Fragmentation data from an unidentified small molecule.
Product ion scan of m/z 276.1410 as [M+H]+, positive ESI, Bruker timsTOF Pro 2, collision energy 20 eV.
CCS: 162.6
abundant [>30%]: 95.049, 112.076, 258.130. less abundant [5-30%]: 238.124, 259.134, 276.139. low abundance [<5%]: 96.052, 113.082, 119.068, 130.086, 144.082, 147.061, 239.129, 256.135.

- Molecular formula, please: C13H19F2NO3
- Groups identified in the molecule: carboxylic acid, amide
- Compound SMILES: O=C(NC1CCCC1C(=O)O)C1CCC(F)(F)CC1
